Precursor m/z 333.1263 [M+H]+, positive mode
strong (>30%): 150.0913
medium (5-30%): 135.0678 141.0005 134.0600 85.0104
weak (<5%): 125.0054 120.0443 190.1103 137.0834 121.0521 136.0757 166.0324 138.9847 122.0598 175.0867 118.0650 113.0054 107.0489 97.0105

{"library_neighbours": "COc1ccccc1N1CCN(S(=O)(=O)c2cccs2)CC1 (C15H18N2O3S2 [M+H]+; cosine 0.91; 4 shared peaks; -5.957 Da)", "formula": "C17H20N2O3S", "precursor_ion": "C17H21N2O3S+", "fragments": "150.0913 C9H12NO+, 141.0005 C6H5O2S+, 135.0678 C8H9NO+, 134.0600 C8H8NO+, 85.0104 C4H5S+", "smiles": "C1CN(Cc2ccsc2C(=O)O)CCN1c1ccccc1OC", "instrument": "Orbitrap ID-X", "collision_energy": "NCE 60%"}
